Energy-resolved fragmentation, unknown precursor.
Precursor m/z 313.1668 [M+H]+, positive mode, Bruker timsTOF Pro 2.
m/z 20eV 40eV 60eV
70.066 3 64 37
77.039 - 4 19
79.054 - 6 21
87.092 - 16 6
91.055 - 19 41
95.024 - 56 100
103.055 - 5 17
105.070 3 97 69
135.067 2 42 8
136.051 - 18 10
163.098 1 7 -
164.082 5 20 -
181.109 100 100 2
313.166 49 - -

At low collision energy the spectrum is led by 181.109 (C8H13N4O+); at high energy, 95.024 (C4H3N2O+) takes over.
FORMULA	C17H20N4O2
SMILES	O=C(NC1CCN(C(=O)CCc2ccccc2)C1)c1cc[nH]n1
